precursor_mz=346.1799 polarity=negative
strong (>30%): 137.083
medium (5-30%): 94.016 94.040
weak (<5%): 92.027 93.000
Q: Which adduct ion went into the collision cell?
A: [M-H]-
Q: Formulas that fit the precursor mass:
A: C16H22FN7O (+0.5 ppm), C18H25N3O4 (+7.7 ppm), C16H27F2N3OS (+8.3 ppm); 35 CHNOPSFCl formulas within 10 ppm
Q: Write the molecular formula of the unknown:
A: C16H22FN7O
Q: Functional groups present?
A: amide; pyrrolidine; pyrazole; pyrimidine
Q: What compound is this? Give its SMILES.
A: CN(CC1CC(F)CN1c1ccnc(N(C)C)n1)C(=O)c1cn[nH]c1
Q: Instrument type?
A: Bruker timsTOF Pro 2
Q: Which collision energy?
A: 60 eV
Q: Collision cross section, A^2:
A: 191.7
